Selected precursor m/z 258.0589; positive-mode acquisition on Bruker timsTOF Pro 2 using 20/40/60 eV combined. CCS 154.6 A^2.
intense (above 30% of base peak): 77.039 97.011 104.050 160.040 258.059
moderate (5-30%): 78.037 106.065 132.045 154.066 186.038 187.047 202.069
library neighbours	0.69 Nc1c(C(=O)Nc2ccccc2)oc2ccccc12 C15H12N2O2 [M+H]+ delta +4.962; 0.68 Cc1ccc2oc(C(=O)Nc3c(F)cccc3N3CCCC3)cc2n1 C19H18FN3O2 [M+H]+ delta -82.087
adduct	[M+H-CH3OH]+
formula	C15H15NO3S
precursor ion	C14H12NO2S+
fragments	202.069 C12H12NS+, 187.047 C11H9NS+, 186.038 C11H8NS+, 160.040 C9H6NO2+, 132.045 C8H6NO+, 104.050 C7H6N+, 97.011 C5H5S+, 77.039 C6H5+
smiles	C(=O)(Cc1ccsc1)Nc1cc(C(=O)OC)ccc1C
